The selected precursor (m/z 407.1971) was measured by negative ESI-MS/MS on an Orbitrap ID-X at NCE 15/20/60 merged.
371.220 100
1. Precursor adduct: [M+Cl]-
2. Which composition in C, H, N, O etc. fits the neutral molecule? C19H28N6O2
3. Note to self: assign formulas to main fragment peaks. 371.220 C19H27N6O2-
4. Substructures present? amide; lactam; secondary amine; piperazine; pyrimidine
5. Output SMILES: O=C(Nc1cnc(N2CCNCC2)nc1)C1CC(=O)N(C2CCCCC2)C1
